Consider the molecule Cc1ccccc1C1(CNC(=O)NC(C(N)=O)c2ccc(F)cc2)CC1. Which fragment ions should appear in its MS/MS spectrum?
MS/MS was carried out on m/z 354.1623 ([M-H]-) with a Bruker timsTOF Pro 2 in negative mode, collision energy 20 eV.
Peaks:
167.0640 69 C8H8FN2O-
179.0615 55
311.1568 999 C19H20FN2O-
